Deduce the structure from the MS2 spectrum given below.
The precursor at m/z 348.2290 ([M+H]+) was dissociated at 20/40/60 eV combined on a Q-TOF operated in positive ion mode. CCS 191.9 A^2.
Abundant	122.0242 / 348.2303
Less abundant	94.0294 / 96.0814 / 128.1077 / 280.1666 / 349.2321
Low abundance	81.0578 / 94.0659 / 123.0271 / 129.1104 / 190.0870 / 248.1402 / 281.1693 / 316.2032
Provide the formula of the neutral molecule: C19H29N3O3
Equivalents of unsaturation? 7
Identify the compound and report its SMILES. COC1CC(CN(C)C(=O)c2ccc(OC3CCCC3)nc2)N(C)C1
